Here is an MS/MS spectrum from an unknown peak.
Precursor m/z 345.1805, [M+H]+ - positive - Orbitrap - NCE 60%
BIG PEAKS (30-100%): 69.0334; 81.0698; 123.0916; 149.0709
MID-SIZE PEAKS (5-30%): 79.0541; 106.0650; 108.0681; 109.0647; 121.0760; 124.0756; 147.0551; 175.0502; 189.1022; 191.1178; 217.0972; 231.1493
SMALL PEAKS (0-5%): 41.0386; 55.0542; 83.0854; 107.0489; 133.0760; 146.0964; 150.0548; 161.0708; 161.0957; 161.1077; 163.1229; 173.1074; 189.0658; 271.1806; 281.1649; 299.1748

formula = C19H24N2O4
smiles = Cc1c(NC(=O)C2CC2)cccc1NC(=O)C1CCCCC1C(=O)O
